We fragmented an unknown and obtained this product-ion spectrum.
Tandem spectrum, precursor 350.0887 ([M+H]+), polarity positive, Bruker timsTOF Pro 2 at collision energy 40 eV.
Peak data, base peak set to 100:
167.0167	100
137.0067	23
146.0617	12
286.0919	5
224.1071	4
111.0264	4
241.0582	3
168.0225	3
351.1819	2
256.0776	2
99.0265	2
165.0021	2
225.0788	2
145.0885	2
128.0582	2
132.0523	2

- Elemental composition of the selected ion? C17H20NO3S2+
- Assignment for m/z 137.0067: C7H5OS+
- Determine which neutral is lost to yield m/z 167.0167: C9H13NOS
- What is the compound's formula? C17H19NO3S2
- Rings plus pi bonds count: 9
- Structural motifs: amide, benzene ring, thiophene
- Enter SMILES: Cc1c(CS(C)=O)cccc1NC(=O)c1cc2c(s1)CCOC2
